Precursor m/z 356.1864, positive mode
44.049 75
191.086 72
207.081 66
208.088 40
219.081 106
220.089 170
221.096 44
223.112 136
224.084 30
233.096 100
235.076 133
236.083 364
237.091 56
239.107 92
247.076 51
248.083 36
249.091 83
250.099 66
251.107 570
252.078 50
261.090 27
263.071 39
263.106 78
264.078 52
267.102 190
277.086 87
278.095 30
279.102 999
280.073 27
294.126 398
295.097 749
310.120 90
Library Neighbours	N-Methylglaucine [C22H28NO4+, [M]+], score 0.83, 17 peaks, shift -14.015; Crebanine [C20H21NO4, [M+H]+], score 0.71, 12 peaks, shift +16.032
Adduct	[M+H]+
Candidate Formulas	C22H21N5 (-1.6 ppm), C12H27FN5O4P (+1.8 ppm), C21H25NO4 (+2.2 ppm), C19H27F2NOS (+2.8 ppm), C19H22FN5O (-4.8 ppm); 21 CHNOPSFCl formulas within 5 ppm
Formula	C21H25NO4
Rdbe	10
Groups	methoxy, tertiary amine, benzene ring
Name	Glaucine
Smiles	O(C)c1cc2c3c(c1OC)-c1cc(OC)c(OC)cc1CC3N(C)CC2
Instrument	Orbitrap ID-X
Collision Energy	NCE 60
